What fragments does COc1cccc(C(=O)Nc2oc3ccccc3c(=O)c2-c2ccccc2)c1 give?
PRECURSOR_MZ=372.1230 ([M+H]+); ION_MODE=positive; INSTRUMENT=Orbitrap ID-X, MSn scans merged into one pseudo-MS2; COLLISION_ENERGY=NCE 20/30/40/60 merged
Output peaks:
{135.044, 1.00} "C8H7O2+", {92.026, 0.65} "C6H4O+", {125.059, 0.56}, {77.038, 0.55} "C6H5+", {95.049, 0.40} "C6H7O+"
{372.123, 0.36} "C23H18NO4+", {239.070, 0.35}, {64.031, 0.29} "C5H4+", {51.023, 0.22}, {107.049, 0.21} "C7H7O+"
{63.023, 0.17} "C5H3+", {54.046, 0.06}, {165.070, 0.06}, {183.080, 0.05}, {79.054, 0.05} "C6H7+"
{133.028, 0.04} "C8H5O2+", {53.039, 0.04}, {121.028, 0.03} "C7H5O2+", {105.033, 0.03} "C7H5O+"
